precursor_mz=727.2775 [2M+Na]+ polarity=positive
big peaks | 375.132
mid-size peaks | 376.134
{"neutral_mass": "352.1432", "formula": "C15H23F3N2O2S", "instrument": "Bruker timsTOF Pro 2", "collision_energy": "60 eV", "ccs": "259.0"}
